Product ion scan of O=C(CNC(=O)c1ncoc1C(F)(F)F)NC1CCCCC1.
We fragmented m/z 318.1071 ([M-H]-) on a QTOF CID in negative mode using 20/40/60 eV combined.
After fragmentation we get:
strong (>30%): 181.0982 [C9H13N2O2-]
medium (5-30%): 88.0009 [C3F2N-] 136.0016 [C4HF3NO-] 318.1075 [C13H15F3N3O3-]
weak (<5%): 153.1030 [C8H13N2O-]
CCS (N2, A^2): 171.0
